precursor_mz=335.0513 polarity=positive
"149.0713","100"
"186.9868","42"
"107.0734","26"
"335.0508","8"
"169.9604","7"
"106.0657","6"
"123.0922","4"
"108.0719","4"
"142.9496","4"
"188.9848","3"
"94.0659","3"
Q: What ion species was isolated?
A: [M+H]+
Q: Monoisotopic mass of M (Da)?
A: 334.0429
Q: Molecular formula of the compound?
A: C14H15BrN4O
Q: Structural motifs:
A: urea; pyridine; aryl bromide
Q: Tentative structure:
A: Cc1cncc(CNC(=O)Nc2ccc(Br)c(C)n2)c1
Q: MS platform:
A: Bruker timsTOF Pro 2
Q: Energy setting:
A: stepped 20/40/60 eV
Q: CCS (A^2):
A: 176.9
